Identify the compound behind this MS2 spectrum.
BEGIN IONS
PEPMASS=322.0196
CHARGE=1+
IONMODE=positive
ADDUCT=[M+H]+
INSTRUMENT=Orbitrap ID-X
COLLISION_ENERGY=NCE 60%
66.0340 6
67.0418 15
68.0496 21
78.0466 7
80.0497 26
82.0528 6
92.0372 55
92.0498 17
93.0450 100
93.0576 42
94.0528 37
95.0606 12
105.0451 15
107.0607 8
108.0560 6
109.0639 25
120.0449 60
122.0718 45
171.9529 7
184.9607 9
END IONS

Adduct [M+H]+ -> M = 322.0196 - 1.0073 = 321.0123 Da
Allowing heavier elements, C13H12BrN3O2 fits at +3.2 ppm (RDBE 9).
Annotated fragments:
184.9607 C7H6BrO+, loss of C6H7N3O
122.0718 C6H8N3+, loss of C7H5BrO2
120.0449 C7H6NO+, loss of C6H7BrN2O
95.0606 C5H7N2+, loss of C8H6BrNO2
94.0528 C5H6N2+, loss of C8H7BrNO2
93.0450 C5H5N2+, loss of C8H8BrNO2
92.0372 C5H4N2+, loss of C8H9BrNO2
68.0496 C4H6N+, loss of C9H7BrN2O2
67.0418 C4H5N+, loss of C9H8BrN2O2
These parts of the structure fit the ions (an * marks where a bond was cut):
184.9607 *COc1ccc(Br)cc1
95.0606 *N=Cc1ccc[nH]1
94.0528 *N=Cc1ccc[nH]1
93.0450 *N=Cc1ccc[nH]1
So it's O=C(COc1ccc(Br)cc1)NN=Cc1ccc[nH]1, which fits C13H12BrN3O2.
